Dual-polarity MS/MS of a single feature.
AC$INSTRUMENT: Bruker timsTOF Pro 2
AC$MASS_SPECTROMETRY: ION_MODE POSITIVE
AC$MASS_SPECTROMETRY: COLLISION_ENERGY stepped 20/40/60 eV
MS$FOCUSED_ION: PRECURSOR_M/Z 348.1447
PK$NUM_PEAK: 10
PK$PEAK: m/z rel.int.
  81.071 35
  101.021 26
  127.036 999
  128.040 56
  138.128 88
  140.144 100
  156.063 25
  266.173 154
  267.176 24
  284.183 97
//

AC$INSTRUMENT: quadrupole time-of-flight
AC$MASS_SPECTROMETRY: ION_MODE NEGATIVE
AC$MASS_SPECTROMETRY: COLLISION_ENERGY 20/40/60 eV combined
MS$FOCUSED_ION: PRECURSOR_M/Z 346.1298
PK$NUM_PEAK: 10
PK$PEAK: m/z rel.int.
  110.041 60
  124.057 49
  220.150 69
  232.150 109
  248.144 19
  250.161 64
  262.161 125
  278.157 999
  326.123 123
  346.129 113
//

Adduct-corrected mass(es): 347.1374 from 348.1447 as [M+H]+; 347.1371 from 346.1298 as [M-H]-.
Chemical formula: C16H23F2NO3S. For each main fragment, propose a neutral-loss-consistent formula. from the [M-H]- precursor, 326.123 C16H21FNO3S-. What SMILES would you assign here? O=S(=O)(Cc1c(F)cccc1F)NCC1(CCO)CCCCC1. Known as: 1-(2,6-difluorophenyl)-N-{[1-(2-hydroxyethyl)cyclohexyl]methyl}methanesulfonamide.
